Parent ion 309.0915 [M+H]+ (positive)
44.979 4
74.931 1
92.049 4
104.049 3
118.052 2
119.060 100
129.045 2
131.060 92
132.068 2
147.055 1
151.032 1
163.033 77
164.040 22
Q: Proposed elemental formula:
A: C15H12N6S
Q: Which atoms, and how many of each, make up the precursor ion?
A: C15H13N6S+
Q: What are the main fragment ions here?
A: 164.040 C8H8N2S+; 163.033 C8H7N2S+; 131.060 C8H7N2+; 119.060 C7H7N2+; 44.979 CHS+
Q: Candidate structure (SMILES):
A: c1ccc(-n2nnnc2SCc2nc3ccccc3[nH]2)cc1
Q: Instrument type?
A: Orbitrap ID-X
Q: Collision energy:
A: NCE 60
